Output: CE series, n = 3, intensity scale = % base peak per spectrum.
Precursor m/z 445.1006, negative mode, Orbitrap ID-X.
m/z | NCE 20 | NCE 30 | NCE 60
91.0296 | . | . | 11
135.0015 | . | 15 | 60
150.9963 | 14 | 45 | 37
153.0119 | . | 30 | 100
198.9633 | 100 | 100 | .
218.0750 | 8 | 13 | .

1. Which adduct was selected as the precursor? [M-H]-
2. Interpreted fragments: 198.9633 C6H3N2O2S2-, 135.0015 C6H3N2S-
3. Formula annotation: C20H22N4O4S2
4. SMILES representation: COc1cccc(CNC(=O)C2CCCN(S(=O)(=O)c3cccc4nsnc34)C2)c1
5. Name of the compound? 1-(2,1,3-benzothiadiazol-4-ylsulfonyl)-N-(3-methoxybenzyl)-3-piperidinecarboxamide
